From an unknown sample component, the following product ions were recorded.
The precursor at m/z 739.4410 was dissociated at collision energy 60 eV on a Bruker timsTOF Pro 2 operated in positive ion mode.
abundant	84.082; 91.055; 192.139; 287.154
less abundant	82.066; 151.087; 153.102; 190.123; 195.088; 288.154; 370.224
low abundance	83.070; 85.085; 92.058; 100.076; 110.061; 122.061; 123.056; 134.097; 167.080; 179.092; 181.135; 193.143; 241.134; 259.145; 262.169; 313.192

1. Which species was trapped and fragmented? [2M+H]+
2. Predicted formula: C20H27N5O2
3. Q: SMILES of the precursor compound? O(Cc1ccccc1)C1CCN(C(=O)c2cn(C3CCNCC3)nn2)CC1
